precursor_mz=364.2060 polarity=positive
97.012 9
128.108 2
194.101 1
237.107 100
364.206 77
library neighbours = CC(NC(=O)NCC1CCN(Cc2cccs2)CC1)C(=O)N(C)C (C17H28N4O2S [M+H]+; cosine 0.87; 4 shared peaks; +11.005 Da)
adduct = [M+H]+
formula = C19H29N3O2S
precursor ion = C19H30N3O2S+
fragments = 237.107 C12H17N2OS+, 97.012 C5H5S+
rdbe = 7
smiles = O=C(NCC1CCN(Cc2cccs2)CC1)N1CCOCC1C1CC1
instrument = Bruker timsTOF Pro 2
collision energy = 20 eV
ccs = 186.1
